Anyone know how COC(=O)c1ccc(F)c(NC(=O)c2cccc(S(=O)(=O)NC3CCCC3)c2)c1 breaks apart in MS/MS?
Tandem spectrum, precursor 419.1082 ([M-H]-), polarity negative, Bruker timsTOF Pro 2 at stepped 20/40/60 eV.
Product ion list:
strong (>30%): 399.1031 [C20H19N2O5S-]
medium (5-30%): 335.1408 419.1094 [C20H20FN2O5S-] 299.0267 267.0787 176.0359 [C9H6NO3-]
weak (<5%): 333.1258 271.0308 212.0182 240.0133 252.0669 [C15H10NO3-] 239.0596
Collision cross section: 203.0
